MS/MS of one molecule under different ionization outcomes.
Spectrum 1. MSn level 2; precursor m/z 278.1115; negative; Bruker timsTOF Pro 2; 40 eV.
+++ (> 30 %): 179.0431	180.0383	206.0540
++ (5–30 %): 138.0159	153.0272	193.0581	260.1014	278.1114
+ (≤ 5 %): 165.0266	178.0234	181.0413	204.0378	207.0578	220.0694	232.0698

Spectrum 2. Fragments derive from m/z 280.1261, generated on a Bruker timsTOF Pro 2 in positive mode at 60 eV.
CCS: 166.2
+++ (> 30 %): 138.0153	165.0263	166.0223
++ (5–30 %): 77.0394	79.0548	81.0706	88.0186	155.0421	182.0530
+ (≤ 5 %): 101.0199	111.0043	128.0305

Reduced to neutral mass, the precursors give 279.1188 from 278.1115 as [M-H]-; 279.1188 from 280.1261 as [M+H]+.
formula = C14H15F2N3O
fragments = from the [M-H]- precursor, 260.1014 C14H12F2N3-, 206.0540 C10H6F2N3-, 193.0581 C10H7F2N2-, 180.0383 C8H4F2N3-, 179.0431 C9H5F2N2-
smiles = c1(F)cc2nc(NC3CCC(O)CC3)cnc2cc1F
